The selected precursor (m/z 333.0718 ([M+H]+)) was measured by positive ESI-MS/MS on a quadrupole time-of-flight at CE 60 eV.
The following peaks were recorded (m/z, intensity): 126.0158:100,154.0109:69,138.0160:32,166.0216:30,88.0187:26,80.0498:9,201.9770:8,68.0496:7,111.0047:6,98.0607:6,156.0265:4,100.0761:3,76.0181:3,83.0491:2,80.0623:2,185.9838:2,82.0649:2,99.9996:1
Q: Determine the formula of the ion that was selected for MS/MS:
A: C13H15F2N2O4S+
Q: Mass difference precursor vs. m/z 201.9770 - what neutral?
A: C6H13NO2
Q: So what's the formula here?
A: C13H14F2N2O4S
Q: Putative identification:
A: 3,5-difluoro-4-{[(2S,4R)-2-(hydroxymethyl)-4-methoxypyrrolidin-1-yl]sulfonyl}benzonitrile
Q: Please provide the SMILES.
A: COC1CC(CO)N(S(=O)(=O)c2c(F)cc(C#N)cc2F)C1
